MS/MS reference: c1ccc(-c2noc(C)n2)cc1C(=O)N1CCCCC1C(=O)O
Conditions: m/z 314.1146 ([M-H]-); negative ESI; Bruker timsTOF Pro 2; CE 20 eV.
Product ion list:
peak(83.024, 11) (C3H3N2O-)
peak(199.087, 4)
peak(200.120, 2) (C12H14N3-)
peak(201.104, 39)
peak(225.091, 4)
peak(226.098, 100) (C13H12N3O-)
peak(228.114, 53) (C13H14N3O-)
peak(270.125, 23) (C15H16N3O2-)
peak(314.114, 90) (C16H16N3O4-)
Ion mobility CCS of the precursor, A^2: 185.2
